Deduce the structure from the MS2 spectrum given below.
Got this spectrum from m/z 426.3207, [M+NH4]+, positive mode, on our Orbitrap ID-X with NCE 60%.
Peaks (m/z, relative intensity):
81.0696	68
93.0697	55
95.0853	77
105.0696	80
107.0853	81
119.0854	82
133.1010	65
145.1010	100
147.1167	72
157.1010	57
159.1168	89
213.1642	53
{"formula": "C24H40O5", "smiles": "CC(CCC(=O)O)C1CCC2C3C(O)CC4CC(O)CCC4(C)C3CC(O)C12C"}
